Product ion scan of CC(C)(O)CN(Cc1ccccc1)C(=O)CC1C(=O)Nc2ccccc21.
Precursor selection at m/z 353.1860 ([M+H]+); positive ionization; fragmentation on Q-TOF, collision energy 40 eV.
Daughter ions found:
Mass = 91.054 117.071 120.080 128.050 132.045 145.102 146.061 158.060 162.128 236.107
norm. int. = 1000 33 23 127 24 118 820 28 217 59
label = [C7H7+] [C9H9+] [C8H10N+] [C9H6N+] [C8H6NO+] [C11H13+] [C9H8NO+] [C10H8NO+] [C11H16N+] [C16H14NO+]
Collision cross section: 184.2
